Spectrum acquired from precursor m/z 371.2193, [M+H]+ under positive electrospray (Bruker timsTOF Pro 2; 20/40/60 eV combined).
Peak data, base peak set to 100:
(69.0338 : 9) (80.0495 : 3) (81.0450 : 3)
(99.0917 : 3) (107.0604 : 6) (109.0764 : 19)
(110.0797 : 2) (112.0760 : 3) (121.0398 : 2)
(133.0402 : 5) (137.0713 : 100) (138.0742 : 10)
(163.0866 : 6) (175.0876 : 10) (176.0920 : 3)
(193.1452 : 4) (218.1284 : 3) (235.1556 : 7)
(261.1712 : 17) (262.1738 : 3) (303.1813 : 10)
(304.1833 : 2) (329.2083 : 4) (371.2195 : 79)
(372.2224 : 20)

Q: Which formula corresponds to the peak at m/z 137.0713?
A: C7H9N2O+
Q: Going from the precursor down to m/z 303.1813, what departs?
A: C3H4N2
Q: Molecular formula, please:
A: C19H26N6O2
Q: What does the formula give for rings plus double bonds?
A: 10
Q: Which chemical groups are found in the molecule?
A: amide; tertiary amine; pyridine; piperazine; pyrazole
Q: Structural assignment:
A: CC(=O)N1CCN(Cc2cccc(NC(=O)CCCn3cccn3)n2)CC1
Q: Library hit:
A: N-{6-[(4-acetylpiperazin-1-yl)methyl]pyridin-2-yl}-4-(1H-pyrazol-1-yl)butanamide
